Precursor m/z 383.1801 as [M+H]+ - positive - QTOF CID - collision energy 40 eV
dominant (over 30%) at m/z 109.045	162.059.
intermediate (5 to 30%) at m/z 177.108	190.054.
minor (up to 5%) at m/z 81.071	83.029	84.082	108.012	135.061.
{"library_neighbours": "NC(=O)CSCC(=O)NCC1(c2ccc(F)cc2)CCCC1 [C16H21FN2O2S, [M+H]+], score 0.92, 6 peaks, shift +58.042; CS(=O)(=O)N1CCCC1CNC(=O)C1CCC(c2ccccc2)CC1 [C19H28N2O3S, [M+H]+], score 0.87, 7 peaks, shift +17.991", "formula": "C19H27FN2O3S", "fragments": "190.054 C7H12NO3S+; 177.108 C12H14F+; 162.059 C6H12NO2S+; 135.061 C9H8F+; 109.045 C7H6F+", "name": "N-[cyclopentyl(4-fluorophenyl)methyl]-1-methanesulfonylpiperidine-3-carboxamide", "smiles": "CS(=O)(=O)N1CCCC(C(=O)NC(c2ccc(F)cc2)C2CCCC2)C1"}
